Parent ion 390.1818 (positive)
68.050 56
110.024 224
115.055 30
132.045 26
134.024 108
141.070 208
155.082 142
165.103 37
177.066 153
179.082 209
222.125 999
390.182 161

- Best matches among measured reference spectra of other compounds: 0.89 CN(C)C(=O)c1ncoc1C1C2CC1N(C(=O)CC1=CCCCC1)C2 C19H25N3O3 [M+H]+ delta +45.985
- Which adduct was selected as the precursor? [M+H]+
- Formulas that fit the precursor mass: C23H23N3O3 (+1.5 ppm), C15H24F5N3O3 (+1.9 ppm), C21H20FN7 (-4.9 ppm), C17H28ClN3O5 (+7.1 ppm), C15H30F3N3OS2 (-9.5 ppm); 93 CHNOPSFCl formulas within 10 ppm
- Molecular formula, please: C23H23N3O3
- Assign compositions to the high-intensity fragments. 222.125 C11H16N3O2+, 179.082 C9H11N2O2+, 177.066 C9H9N2O2+, 155.082 C7H11N2O2+, 141.070 C11H9+, 134.024 C7H4NO2+, 110.024 C5H4NO2+, 68.050 C4H6N+
- Total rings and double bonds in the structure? 14
- What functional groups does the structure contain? amide, benzene ring, pyrrolidine
- Connectivity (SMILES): CN(C)C(=O)c1ncoc1C1C2CC1N(C(=O)Cc1ccc3ccccc3c1)C2
- So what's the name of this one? N,N-dimethyl-5-{2-[2-(naphthalen-2-yl)acetyl]-2-azabicyclo[2.1.1]hexan-5-yl}-1,3-oxazole-4-carboxamide
- Which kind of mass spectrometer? Bruker timsTOF Pro 2
- CE: 20/40/60 eV combined
- Collision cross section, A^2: 184.4
